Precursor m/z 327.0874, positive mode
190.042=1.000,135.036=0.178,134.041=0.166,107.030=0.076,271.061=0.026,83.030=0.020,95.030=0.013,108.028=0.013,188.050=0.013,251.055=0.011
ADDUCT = [M+H]+
FORMULA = C14H10F4N4O
PRECURSOR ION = C14H11F4N4O+
FRAGMENTS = 190.042 C9H5FN3O+
RDBE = 10
SMILES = C#CCN(CC(F)(F)F)C(=O)c1cnn(-c2ccc(F)cc2)n1
INSTRUMENT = Bruker timsTOF Pro 2
COLLISION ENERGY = 40 eV
CCS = 167.1
